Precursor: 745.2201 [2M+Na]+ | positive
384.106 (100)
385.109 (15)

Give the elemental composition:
C19H20FNO3S
Instrument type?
Bruker timsTOF Pro 2
Collision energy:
20/40/60 eV combined
Collision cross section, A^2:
268.5
